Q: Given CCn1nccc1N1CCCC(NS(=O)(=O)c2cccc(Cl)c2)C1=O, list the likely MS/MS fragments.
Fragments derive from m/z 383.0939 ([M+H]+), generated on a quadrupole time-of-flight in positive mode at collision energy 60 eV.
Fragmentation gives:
{136.0878: 100 (C7H10N3+) / 111.0003: 51 (C6H4Cl+) / 96.0564: 48 (C4H6N3+) / 124.0879: 41 (C6H10N3+) / 151.0986: 36 (C7H11N4+) / 94.0406: 19 (C4H4N3+) / 122.0721: 18 (C6H8N3+) / 110.0716: 16 (C5H8N3+) / 83.0480: 13 (C5H7O+) / 134.0721: 13 (C7H8N3+)}
Collision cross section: 187.0
